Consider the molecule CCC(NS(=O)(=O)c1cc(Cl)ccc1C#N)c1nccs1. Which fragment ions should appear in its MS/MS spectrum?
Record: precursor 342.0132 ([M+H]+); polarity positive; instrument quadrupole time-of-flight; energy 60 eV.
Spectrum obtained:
85.010 2
86.006 9
93.057 6
97.011 2
98.006 100
100.020 3
125.029 2
126.037 78
Collision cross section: 168.7
